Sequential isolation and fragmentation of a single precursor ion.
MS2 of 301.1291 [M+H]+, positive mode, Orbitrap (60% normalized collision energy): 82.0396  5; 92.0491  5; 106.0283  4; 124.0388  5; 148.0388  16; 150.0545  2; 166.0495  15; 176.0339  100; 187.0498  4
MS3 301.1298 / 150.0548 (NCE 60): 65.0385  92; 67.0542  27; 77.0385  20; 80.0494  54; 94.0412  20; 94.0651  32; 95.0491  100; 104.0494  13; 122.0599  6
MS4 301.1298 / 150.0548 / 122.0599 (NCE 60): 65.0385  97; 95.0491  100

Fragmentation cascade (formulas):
C15H17N4O3+, minus C7H9N3O gives C8H8NO2+, minus CO gives C7H8NO+
Formula	C15H16N4O3
Smiles	CC(C)n1cc(NC(=O)c2ccc3c(c2)NC(=O)CO3)cn1
